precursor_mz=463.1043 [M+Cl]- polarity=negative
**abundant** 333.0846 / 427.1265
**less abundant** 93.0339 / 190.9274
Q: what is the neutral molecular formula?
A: C23H19F3N2O3
Q: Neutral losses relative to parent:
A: ClH (hydrogen chloride) to 427.1265
Q: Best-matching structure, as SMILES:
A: O=C(NCCOc1ccccc1)c1ccccc1NC(=O)c1ccccc1C(F)(F)F
Q: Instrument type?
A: Orbitrap ID-X
Q: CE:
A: NCE 20%
